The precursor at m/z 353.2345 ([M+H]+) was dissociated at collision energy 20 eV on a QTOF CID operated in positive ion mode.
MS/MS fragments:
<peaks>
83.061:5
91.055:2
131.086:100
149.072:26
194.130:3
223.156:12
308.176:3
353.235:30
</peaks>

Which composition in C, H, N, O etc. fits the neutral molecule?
C21H28N4O
Connectivity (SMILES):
CCN1C(=O)CC(CNCC(C)=Cc2ccccc2)C1c1nccn1C
